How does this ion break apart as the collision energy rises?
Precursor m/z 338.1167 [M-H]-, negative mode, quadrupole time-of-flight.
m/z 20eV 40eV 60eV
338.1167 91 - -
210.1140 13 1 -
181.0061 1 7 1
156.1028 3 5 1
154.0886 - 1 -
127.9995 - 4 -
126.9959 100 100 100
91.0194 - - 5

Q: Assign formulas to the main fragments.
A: 210.1140 C11H16NO3-; 126.9959 C6H4ClO-
Q: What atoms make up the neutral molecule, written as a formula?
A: C17H22ClNO4
Q: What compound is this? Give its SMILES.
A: CC(Oc1ccccc1Cl)C(=O)N1CCCC(CCC(=O)O)C1
Q: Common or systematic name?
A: 3-{1-[2-(2-chlorophenoxy)propanoyl]piperidin-3-yl}propanoic acid
